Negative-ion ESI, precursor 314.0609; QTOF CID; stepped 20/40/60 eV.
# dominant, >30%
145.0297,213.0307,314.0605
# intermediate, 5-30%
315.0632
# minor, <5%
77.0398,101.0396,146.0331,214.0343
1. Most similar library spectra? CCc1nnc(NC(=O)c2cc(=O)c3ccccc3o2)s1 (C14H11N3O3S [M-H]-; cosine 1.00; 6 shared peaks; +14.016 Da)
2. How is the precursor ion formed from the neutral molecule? [M-H]-
3. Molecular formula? C15H13N3O3S
4. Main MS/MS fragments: 145.0297 C9H5O2-, 101.0396 C8H5-
5. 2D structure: CC(C)c1nnc(NC(=O)c2cc(=O)c3ccccc3o2)s1
